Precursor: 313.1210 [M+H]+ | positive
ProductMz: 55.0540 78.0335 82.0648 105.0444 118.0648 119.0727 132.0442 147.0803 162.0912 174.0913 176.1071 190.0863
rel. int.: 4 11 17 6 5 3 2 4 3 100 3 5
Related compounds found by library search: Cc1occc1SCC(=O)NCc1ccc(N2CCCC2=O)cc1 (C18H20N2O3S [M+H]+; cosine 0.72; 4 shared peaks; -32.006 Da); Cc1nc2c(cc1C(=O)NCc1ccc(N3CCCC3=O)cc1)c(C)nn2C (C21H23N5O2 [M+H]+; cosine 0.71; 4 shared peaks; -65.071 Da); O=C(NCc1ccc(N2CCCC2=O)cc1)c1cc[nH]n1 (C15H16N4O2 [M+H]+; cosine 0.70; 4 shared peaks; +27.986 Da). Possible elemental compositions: C12H22F2N2OS2 (-1.4 ppm), C14H20N2O4S (-2.1 ppm), C15H21FN2S2 (+2.3 ppm), C13H18FN4O2P (-4.5 ppm); 25 CHNOPSFCl formulas within 5 ppm. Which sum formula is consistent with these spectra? C14H20N2O4S. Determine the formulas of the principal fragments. 174.0913 C11H12NO+; 118.0648 C8H8N+; 82.0648 C5H8N+; 78.0335 C5H4N+; 55.0540 C4H7+. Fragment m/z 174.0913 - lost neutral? C3H9NO3S. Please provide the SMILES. COCCNS(=O)(=O)c1ccc(N2CCCCC2=O)cc1. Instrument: Orbitrap ID-X. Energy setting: 60% (normalized).
